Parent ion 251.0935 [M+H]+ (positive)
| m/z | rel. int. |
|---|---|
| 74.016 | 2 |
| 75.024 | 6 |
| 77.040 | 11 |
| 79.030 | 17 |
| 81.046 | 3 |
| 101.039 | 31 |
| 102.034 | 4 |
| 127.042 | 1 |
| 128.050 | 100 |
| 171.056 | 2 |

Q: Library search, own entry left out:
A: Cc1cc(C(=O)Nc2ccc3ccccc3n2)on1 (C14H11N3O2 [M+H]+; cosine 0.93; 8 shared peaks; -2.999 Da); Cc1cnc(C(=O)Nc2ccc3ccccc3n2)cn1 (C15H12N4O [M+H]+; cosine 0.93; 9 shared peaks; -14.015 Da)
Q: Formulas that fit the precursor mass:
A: C11H11FN4O2 (-1.5 ppm), C14H10N4O (+3.0 ppm), C13H14O5 (+8.4 ppm); 18 CHNOPSFCl formulas within 10 ppm
Q: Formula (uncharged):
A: C14H10N4O
Q: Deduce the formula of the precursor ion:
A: C14H11N4O+
Q: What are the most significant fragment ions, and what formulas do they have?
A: 128.050 C9H6N+; 81.046 C4H5N2+; 79.030 C4H3N2+; 77.040 C6H5+
Q: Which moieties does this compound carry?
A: amide, benzene ring, pyridine
Q: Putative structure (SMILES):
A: O=C(Nc1ccc2ccccc2n1)c1cnccn1
Q: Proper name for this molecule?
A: N-(quinolin-2-yl)pyrazine-2-carboxamide
Q: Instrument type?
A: Bruker timsTOF Pro 2
Q: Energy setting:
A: 60 eV
Q: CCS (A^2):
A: 152.0
